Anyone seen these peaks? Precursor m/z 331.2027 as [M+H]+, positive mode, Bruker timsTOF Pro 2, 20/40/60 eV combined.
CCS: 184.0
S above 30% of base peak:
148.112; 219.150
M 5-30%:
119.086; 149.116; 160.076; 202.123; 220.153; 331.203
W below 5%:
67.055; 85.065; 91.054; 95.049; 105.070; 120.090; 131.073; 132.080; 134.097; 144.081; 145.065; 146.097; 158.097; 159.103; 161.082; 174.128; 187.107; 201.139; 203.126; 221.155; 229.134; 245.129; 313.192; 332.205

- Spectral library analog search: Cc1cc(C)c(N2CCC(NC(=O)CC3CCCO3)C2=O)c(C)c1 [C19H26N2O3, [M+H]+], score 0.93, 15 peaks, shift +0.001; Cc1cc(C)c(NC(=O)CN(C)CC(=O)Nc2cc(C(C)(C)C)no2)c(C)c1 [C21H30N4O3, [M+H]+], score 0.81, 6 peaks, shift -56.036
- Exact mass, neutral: 330.1943
- Which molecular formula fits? C19H26N2O3
- In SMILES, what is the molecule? Cc1cc(C)c(N2CCC(NC(=O)C3(O)CCCC3)C2=O)c(C)c1
